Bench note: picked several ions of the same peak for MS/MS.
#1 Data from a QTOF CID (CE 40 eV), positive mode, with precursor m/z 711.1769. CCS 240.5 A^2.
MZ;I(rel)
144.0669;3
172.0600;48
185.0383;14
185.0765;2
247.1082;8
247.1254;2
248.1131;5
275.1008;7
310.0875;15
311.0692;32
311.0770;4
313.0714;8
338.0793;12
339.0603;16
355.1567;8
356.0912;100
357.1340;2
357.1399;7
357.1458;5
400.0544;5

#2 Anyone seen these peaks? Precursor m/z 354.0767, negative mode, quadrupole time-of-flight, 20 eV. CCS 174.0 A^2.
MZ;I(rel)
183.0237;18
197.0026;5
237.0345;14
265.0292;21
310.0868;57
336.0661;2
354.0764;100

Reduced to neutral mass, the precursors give 355.0848 from 711.1769 as [2M+H]+, 355.0840 from 354.0767 as [M-H]-.
1. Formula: C14H17N3O6S
2. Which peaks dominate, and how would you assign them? from the [2M+H]+ precursor, 356.0912 C14H18N3O6S+; 247.1082 C13H15N2O3+; 172.0600 C7H10NO4+; 144.0669 C6H10NO3+
3. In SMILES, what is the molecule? CN(CC(=O)O)C(=O)C1CC(=O)N(c2cccc(S(N)(=O)=O)c2)C1
